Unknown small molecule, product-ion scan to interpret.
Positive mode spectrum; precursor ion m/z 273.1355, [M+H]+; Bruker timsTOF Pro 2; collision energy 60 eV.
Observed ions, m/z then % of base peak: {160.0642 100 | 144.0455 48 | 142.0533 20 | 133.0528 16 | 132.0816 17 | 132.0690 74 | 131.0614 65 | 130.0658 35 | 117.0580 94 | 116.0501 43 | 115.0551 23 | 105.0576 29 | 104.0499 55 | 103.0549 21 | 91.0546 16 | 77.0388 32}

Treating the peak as [M+H]+ leaves a neutral of 273.1355 - 1.0073 = 272.1282 Da.
Note: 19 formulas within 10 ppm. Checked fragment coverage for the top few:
C11H17FN4O3 -0.9 ppm, 51%
C12H21N2O3P -2.8 ppm, 51%
C14H16N4O2 +3.3 ppm, 100%
C9H17ClN8 +6.4 ppm, 73%
Formula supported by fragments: C14H16N4O2, +3.3 ppm, RDBE 9.
Annotated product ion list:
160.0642 C9H8N2O+, loss of C5H9N2O
144.0455 C9H6NO+, loss of C5H11N3O
132.0690 C8H8N2+, loss of C6H9N2O2
131.0614 C8H7N2+, loss of C6H10N2O2
117.0580 C8H7N+, loss of C6H10N3O2
116.0501 C8H6N+, loss of C6H11N3O2
104.0499 C7H6N+, loss of C7H11N3O2
This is 5-{[(3-ethyl-1,2,4-oxadiazol-5-yl)methyl]amino}-1,2,3,4-tetrahydroisoquinolin-1-one (C14H16N4O2): CCc1noc(CNc2cccc3c2CCNC3=O)n1
